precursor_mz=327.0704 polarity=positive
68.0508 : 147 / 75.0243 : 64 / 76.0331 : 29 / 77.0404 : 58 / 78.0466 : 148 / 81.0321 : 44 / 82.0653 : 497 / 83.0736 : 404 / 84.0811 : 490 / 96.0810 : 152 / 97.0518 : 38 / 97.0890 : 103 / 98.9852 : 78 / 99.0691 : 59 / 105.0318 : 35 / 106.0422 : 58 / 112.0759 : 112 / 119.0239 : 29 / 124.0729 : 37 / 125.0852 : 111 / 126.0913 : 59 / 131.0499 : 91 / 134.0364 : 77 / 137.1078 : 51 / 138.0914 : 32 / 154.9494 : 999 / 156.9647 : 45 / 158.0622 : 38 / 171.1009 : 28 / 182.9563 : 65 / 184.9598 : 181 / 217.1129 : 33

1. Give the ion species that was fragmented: [M+H]+
2. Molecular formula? C14H19BrN2O2
3. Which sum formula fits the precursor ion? C14H20BrN2O2+
4. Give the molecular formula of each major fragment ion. 184.9598 C7H6BrO+; 154.9494 C6H4Br+; 84.0811 C5H10N+; 83.0736 C5H9N+; 82.0653 C5H8N+
5. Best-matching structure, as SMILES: CNCC1CCCN1C(=O)COc1cccc(Br)c1
6. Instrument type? Bruker timsTOF Pro 2
7. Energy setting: 60 eV
8. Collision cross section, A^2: 157.6
